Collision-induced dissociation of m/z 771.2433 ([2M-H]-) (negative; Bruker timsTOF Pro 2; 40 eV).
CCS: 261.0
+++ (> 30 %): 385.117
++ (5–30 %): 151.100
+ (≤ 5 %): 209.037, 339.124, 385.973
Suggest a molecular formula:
C18H19ClN6O2
Functional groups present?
amide, benzene ring, piperidine, aryl chloride
Write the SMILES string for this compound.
c1(C2CCN(C(=O)CCc3nc(-c4ccc(Cl)cc4)no3)CC2)nnc[nH]1
